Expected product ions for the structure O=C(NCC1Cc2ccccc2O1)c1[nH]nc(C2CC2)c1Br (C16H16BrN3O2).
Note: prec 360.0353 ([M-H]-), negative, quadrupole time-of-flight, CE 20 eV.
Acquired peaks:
184.970 176
227.978 591
253.994 240
317.031 41
360.035 999
